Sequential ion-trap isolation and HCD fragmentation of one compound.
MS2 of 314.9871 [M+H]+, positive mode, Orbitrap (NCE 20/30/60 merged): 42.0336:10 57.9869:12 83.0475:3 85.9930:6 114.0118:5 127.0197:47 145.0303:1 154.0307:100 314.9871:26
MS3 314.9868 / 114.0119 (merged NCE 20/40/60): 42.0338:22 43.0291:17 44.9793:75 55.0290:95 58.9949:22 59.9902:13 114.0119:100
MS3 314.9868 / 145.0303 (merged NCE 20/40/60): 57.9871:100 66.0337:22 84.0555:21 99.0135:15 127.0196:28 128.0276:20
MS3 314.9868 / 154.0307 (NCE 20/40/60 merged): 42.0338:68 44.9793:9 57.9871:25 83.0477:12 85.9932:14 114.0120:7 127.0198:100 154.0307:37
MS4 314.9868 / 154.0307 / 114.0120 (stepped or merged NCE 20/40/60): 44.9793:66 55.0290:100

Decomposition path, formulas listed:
C11H9Cl2N4OS+, minus C6H3Cl2O gives C5H6N4S+, minus C2H2N gives C3H4N3S+
{"formula": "C11H8Cl2N4OS", "smiles": "Cc1nnc2sc(COc3ccc(Cl)cc3Cl)nn12"}
